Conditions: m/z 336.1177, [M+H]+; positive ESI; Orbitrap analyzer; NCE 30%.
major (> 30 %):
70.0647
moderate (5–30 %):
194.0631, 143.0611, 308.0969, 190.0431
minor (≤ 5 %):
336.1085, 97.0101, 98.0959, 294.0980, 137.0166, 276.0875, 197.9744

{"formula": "C16H18FN3O2S", "diagnostic_ions": "70.0647 = pyrrolinium (proline/pyrrolidine immonium)", "smiles": "CCc1ncnc(OC2CCN(C(=O)Cc3ccsc3)C2)c1F"}
